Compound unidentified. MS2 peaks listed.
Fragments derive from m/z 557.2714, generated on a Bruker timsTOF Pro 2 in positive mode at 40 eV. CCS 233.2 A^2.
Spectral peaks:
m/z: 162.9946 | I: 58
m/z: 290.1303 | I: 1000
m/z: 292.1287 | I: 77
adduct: [2M+Na]+
neutral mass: 267.1405
precursor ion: C26H42N6NaO2S2+
fragments: 290.1303 C13H21N3NaOS+; 162.9946 C5H4N2NaOS+
formula: C13H21N3OS
rdbe: 5
groups: urea; thiazole
smiles: CN(C(=O)NCc1cscn1)C1CCCCCC1
